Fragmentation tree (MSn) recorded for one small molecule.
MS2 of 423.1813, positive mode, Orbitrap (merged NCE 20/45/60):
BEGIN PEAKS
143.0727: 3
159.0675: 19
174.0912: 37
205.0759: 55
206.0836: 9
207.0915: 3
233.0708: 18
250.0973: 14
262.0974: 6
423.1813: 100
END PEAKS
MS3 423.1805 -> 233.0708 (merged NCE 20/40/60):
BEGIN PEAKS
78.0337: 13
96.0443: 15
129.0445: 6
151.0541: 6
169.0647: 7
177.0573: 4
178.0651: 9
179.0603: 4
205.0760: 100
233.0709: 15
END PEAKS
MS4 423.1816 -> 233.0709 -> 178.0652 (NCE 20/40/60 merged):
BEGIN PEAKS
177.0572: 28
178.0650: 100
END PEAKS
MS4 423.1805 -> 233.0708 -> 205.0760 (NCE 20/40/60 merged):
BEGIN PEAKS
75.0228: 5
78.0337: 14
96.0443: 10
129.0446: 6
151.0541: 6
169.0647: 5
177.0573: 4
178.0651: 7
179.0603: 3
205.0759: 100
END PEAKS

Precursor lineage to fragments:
C26H23N4O2+ -(C11H14N2O)-> C15H9N2O+ -(C2HNO)-> C13H8N+
C26H23N4O2+ -(C11H14N2O)-> C15H9N2O+ -(CO)-> C14H9N2+
- Ionized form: [M+H]+
- What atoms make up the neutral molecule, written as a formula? C26H22N4O2
- Proposed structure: COc1ccc2[nH]cc(CCNC(=O)c3cc(-c4ccccn4)nc4ccccc34)c2c1
- Record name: N-[2-(5-METHOXY-1H-INDOL-3-YL)ETHYL]-2-(PYRIDIN-2-YL)QUINOLINE-4-CARBOXAMIDE
